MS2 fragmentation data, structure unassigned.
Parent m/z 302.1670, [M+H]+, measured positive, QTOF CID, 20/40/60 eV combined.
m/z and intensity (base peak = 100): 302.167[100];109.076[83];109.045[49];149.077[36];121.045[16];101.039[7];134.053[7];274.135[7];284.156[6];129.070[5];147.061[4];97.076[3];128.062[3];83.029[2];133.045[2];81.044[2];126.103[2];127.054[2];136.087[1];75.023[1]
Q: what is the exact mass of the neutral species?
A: 301.1590
Q: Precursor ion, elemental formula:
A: C17H21FN3O+
Q: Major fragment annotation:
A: 149.077 C10H10F+; 109.076 C6H9N2+; 109.045 C7H6F+
Q: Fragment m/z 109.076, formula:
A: C6H9N2+
Q: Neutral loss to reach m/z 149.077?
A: C7H11N3O
Q: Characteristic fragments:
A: 109.045 = fluorobenzyl
Q: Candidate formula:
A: C17H20FN3O
Q: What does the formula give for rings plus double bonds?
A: 9
Q: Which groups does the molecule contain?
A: amide; benzene ring; imidazole; aryl fluoride
Q: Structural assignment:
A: Cn1ccnc1CCNC(=O)C1(c2cccc(F)c2)CCC1
